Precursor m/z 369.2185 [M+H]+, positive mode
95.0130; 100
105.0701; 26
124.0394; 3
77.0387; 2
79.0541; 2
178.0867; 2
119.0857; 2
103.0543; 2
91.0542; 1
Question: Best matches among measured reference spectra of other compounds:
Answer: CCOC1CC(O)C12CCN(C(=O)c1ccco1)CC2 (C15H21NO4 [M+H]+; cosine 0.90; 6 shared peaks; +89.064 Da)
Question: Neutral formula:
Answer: C22H28N2O3
Question: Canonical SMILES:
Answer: Cc1cccc(C(C)(C)CNC(=O)C2CCN(C(=O)c3ccco3)CC2)c1
Question: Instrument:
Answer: Bruker timsTOF Pro 2
Question: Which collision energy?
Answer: 60 eV
Question: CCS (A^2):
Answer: 189.7
